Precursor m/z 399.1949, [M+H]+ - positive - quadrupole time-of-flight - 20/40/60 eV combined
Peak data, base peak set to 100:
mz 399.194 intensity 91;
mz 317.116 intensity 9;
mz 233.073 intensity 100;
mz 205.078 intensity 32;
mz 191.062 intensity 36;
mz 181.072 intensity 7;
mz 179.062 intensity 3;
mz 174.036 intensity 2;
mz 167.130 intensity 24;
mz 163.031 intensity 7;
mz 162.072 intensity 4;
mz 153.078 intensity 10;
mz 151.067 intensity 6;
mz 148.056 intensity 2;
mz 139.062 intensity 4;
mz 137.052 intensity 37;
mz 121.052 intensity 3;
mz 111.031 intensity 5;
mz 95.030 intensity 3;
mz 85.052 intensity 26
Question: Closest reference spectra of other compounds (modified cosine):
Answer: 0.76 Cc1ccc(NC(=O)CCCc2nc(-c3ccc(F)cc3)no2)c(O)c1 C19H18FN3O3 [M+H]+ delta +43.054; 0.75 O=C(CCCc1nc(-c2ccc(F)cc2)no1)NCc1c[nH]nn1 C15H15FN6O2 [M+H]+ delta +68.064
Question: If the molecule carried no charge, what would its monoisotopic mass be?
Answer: 398.1867
Question: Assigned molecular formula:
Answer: C20H23FN6O2
Question: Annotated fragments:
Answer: 233.073 C12H10FN2O2+, 191.062 C10H8FN2O+, 137.052 C7H6FN2+
Question: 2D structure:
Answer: O=C(CCCc1nc(-c2ccc(F)cc2)no1)Nc1ncn(C2CCCCC2)n1
